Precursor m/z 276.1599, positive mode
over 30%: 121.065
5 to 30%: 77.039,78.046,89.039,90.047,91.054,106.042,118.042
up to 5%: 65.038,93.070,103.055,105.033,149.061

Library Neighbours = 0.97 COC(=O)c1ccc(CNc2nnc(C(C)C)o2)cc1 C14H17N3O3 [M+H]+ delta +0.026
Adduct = [M+H]+
Neutral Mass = 275.1521
Formula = C16H21NO3
Fragments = 121.065 C8H9O+, 118.042 C8H6O+, 106.042 C7H6O+, 91.054 C7H7+, 90.047 C7H6+, 89.039 C7H5+, 78.046 C6H6+, 77.039 C6H5+
Smiles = COC(=O)c1ccc(CNC(=O)CC2CCCC2)cc1
Name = methyl 4-[(2-cyclopentylacetamido)methyl]benzoate
Instrument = Bruker timsTOF Pro 2
Collision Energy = 60 eV
Ccs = 175.4
